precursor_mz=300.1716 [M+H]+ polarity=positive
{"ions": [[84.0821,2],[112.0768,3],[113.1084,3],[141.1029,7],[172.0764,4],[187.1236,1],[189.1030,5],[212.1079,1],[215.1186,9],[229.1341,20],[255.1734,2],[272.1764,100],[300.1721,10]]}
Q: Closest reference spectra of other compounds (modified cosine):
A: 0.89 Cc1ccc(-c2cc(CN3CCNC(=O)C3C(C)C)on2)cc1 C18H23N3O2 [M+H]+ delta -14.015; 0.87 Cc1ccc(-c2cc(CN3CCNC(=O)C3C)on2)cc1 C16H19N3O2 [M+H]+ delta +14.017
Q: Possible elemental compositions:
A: C8H23FN7O2P (+2.8 ppm), C17H21N3O2 (+3.2 ppm), C12H27FNO4P (-6.2 ppm); 22 CHNOPSFCl formulas within 10 ppm
Q: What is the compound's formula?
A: C17H21N3O2
Q: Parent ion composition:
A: C17H22N3O2+
Q: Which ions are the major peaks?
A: 272.1764 C16H22N3O+; 229.1341 C14H17N2O+; 215.1186 C13H15N2O+; 189.1030 C11H13N2O+; 172.0764 C11H10NO+; 141.1029 C7H13N2O+; 113.1084 C6H13N2+; 112.0768 C6H10NO+
Q: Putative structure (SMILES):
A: Cc1ccc(-c2cc(CN3CCNC(=O)C3(C)C)on2)cc1
Q: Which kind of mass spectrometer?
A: Bruker timsTOF Pro 2
Q: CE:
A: 20 eV
Q: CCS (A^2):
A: 179.8
